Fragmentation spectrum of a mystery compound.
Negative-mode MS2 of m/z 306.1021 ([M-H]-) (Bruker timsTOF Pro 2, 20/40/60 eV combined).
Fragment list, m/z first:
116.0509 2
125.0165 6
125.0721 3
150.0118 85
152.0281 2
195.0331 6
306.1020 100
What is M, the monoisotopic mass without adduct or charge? 307.1088. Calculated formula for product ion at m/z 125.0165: C7H6Cl-. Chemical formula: C15H18ClN3O2. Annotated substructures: lactam; urea; benzene ring; aryl chloride. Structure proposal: CCN1CC(NC(=O)N2Cc3ccc(Cl)cc3C2)CC1=O.
